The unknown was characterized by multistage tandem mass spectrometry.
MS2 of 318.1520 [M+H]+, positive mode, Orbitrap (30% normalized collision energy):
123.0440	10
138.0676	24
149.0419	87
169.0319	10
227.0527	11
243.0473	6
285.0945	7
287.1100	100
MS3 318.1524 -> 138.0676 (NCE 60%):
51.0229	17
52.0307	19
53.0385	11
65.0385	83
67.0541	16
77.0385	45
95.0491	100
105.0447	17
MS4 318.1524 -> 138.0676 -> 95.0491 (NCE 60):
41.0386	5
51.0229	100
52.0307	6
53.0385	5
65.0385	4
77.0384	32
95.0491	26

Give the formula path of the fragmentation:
C18H24NO2S+ -(C10H14NS)-> C8H10O2+ -(C2H3O)-> C6H7O+
{"formula": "C18H23NO2S", "smiles": "CNC(C)Cc1ccccc1Sc1ccc(OC)c(OC)c1"}
